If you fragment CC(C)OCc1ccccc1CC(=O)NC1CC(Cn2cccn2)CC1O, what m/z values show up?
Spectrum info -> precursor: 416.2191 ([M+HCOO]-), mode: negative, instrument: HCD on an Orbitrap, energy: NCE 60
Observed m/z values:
mz | Relative | label
67.0296 | 5 | C3H3N2-
59.0497 | 3 | C3H7O-
57.0341 | 5 | C3H5O-
44.9977 | 100 | 
41.9981 | 7 | CNO-
